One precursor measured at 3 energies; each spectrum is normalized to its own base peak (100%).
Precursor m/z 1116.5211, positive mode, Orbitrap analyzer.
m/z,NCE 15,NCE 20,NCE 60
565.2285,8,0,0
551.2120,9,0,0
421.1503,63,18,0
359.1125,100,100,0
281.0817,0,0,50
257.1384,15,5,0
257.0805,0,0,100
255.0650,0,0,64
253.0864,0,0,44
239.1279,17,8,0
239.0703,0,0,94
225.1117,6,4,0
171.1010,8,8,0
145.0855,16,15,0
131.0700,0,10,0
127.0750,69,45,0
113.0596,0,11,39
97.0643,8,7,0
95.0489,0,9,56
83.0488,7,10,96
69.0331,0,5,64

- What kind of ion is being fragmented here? [M+NH4]+
- Which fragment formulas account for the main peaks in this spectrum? 257.1384 C13H21O5+, 239.1279 C13H19O4+, 145.0855 C7H13O3+, 131.0700 C6H11O3+, 127.0750 C7H11O2+, 113.0596 C6H9O2+, 95.0489 C6H7O+, 83.0488 C5H7O+
- Give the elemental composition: C53H78O24
- SMILES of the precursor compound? COC(C(=O)C(O)C(C)O)C1Cc2cc3cc(OC4CC(OC5CC(O)C(O)C(C)O5)C(OC)C(C)O4)c(C)c(O)c3c(O)c2C(=O)C1OC1CC(OC2CC(OC3CC(C)(O)C(O)C(C)O3)C(O)C(C)O2)C(O)C(C)O1
